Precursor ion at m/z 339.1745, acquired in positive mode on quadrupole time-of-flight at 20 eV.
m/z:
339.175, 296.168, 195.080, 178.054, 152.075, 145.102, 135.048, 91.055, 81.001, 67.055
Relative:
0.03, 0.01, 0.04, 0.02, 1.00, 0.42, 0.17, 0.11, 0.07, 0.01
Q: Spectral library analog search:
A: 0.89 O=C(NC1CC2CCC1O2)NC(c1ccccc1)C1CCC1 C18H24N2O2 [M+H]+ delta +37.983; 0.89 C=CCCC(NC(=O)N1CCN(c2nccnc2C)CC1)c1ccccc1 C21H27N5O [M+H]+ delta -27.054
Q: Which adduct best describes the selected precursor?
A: [M+H]+
Q: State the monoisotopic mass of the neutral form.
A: 338.1664
Q: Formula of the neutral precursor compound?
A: C17H26N2O3S
Q: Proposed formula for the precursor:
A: C17H27N2O3S+
Q: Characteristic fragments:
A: 91.055 = benzyl/tropylium
Q: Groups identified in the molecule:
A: sulfone, urea, benzene ring
Q: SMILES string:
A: CC(CCS(C)(=O)=O)NC(=O)NC(c1ccccc1)C1CCC1
